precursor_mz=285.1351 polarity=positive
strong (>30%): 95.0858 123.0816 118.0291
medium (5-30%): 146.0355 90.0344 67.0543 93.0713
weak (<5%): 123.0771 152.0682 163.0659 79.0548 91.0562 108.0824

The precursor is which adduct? [M+H-H2O]+. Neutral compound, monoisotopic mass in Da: 302.1379. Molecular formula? C15H18N4O3. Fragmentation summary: 146.0355 C7H4N3O+, 123.0816 C8H11O+, 95.0858 C7H11+. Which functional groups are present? carboxylic acid, amide, benzene ring. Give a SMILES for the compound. CC1(NC(=O)c2ccc3[nH]nnc3c2)CCCCC1C(=O)O. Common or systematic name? 2-(1H-1,2,3-benzotriazole-5-amido)-2-methylcyclohexane-1-carboxylic acid. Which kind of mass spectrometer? Bruker timsTOF Pro 2. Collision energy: 40 eV. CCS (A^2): 168.7.
